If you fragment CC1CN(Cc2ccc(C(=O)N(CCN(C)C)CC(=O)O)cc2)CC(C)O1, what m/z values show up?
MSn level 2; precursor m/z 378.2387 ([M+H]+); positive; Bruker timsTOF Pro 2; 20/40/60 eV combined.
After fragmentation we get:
105.0340 194
118.0418 200
146.0605 177
173.0842 155
174.0919 999
232.1341 107
333.1811 608
378.2393 770
